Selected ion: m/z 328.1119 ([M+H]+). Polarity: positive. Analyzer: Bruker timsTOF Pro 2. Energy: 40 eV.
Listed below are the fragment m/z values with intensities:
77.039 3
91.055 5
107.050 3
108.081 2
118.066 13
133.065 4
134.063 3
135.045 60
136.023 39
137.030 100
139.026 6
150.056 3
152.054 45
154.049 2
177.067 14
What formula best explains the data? C17H17N3O2S. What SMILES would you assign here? COc1ccc(-c2nnc(CNc3ccccc3SC)o2)cc1.
